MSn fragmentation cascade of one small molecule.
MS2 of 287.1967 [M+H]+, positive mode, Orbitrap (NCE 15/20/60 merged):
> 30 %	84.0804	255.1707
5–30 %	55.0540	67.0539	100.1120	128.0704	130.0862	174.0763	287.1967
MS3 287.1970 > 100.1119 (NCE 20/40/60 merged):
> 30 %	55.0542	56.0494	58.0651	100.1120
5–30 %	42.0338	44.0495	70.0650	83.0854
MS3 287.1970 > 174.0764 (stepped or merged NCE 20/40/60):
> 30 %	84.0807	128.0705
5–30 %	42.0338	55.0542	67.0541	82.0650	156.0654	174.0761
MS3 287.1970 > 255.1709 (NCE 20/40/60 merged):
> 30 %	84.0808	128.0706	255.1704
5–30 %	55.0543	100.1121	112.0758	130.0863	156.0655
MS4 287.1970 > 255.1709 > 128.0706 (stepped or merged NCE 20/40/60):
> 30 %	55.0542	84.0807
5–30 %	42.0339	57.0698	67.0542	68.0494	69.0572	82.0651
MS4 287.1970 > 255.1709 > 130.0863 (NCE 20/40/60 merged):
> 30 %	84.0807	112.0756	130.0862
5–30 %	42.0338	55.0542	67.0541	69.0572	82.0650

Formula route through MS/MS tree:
C14H27N2O4+ -(C8H13NO4)-> C6H14N+
C14H27N2O4+ -(CH4O)-> C13H23N2O3+ -(C7H13NO)-> C6H10NO2+
C14H27N2O4+ -(CH4O)-> C13H23N2O3+ -(C7H11NO)-> C6H12NO2+
Best-fit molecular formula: C14H26N2O4
Name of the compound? 1-[(2-ethyl-2-methoxybutyl)carbamoyl]-3-methylpyrrolidine-3-carboxylic acid
Best-matching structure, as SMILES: CCC(CC)(CNC(=O)N1CCC(C)(C(=O)O)C1)OC
